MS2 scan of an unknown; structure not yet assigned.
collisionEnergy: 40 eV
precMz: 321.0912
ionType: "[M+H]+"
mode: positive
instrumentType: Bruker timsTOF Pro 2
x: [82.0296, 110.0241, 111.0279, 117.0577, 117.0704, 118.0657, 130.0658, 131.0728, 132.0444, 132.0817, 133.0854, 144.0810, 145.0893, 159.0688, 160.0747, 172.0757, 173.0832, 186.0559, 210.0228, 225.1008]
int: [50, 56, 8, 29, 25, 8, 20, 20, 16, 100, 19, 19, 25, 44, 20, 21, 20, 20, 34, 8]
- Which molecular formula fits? C15H16N2O4S
- What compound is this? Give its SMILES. Cc1cc(C(=O)N2CCCc3cc(S(C)(=O)=O)ccc32)on1
